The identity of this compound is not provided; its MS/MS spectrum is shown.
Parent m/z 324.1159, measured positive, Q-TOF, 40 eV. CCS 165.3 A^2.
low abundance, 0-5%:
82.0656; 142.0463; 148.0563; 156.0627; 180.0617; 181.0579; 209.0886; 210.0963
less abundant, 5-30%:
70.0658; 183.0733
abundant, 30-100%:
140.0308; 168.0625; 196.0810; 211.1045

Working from [M+H]+: M = 324.1159 - 1.0073 = 323.1086 Da.
Formula: C15H15F2N3O3, +1.5 ppm, RDBE 9 (one of 56 candidates at 10 ppm).
Explained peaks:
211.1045 C11H13F2N2+, loss of C4H3NO3
196.0810 C10H10F2N2+, loss of C5H6NO3
183.0733 C9H9F2N2+, loss of C6H7NO3
168.0625 C9H8F2N+, loss of C6H8N2O3
140.0308 C7H4F2N+, loss of C8H12N2O3
70.0658 C4H8N+, loss of C11H8F2N2O3
Putative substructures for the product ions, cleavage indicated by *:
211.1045 *CN1CCN(c2cc(F)ccc2F)CC1
196.0810 *N1CCN(c2cc(F)ccc2F)CC1
It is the C15H15F2N3O3 compound drawn as C1CN(Cc2nc(C(=O)O)co2)CCN1c1cc(F)ccc1F.
